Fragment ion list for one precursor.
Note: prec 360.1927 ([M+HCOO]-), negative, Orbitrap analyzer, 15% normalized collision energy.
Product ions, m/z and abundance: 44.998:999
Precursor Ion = C19H26N3O4-
Formula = C18H25N3O2
Smiles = Cc1cccc(C)c1CCNC(=O)N1CCN(C2CC2)C(=O)C1
